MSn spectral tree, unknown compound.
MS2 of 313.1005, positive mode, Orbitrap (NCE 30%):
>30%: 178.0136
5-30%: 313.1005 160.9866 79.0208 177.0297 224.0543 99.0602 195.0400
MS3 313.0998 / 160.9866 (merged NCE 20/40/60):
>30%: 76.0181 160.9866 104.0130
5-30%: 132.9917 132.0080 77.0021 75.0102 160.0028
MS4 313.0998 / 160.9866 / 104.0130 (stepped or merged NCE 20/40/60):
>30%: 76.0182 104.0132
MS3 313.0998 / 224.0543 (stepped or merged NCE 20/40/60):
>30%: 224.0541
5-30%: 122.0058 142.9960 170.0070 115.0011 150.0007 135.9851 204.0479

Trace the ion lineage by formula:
C14H15F2N2O4+, minus C6H14F2N2 gives C8HO4+
adduct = [M+H]+
formula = C14H14F2N2O4
smiles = C=CCC(C)(NC(=O)c1cc2occ(C(=O)O)c2[nH]1)C(F)F
